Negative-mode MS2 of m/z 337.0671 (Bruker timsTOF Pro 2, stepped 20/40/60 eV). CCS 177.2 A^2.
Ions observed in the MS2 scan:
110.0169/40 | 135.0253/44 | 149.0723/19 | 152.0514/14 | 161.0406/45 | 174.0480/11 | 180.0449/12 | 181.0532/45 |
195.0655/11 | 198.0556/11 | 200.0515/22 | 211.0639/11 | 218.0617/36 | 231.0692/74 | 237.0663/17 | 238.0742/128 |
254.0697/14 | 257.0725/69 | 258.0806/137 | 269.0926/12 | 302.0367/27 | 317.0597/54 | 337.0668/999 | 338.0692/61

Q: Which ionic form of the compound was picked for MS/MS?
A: [M-H]-
Q: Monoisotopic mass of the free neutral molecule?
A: 338.0737
Q: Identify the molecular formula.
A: C15H15FN2O4S
Q: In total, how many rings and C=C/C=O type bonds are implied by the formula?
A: 9
Q: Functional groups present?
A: amide, methoxy, aniline nitrogen, sulfonamide, benzene ring, aryl fluoride
Q: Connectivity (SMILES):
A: CNC(=O)c1cccc(NS(=O)(=O)c2ccc(OC)cc2F)c1
